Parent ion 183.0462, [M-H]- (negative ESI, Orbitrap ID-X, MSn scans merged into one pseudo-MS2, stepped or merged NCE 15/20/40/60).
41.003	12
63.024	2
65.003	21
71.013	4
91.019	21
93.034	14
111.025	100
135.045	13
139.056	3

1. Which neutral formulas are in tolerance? C9H9FO3 (-0.5 ppm), C7H11F3S (+0.7 ppm), C4H10ClFN4O (+4.1 ppm); 5 CHNOPSFCl formulas within 5 ppm
2. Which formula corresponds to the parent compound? C9H9FO3
3. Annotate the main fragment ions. 139.056 C8H8FO-, 135.045 C8H7O2-, 111.025 C6H4FO-, 93.034 C6H5O-, 91.019 C6H3O-, 71.013 C3H3O2-, 41.003 C2HO-
4. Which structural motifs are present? carboxylic acid, benzene ring, aryl fluoride
5. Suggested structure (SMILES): CC(Oc1ccccc1F)C(=O)O
6. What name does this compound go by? 2-(2-fluorophenoxy)propanoic acid
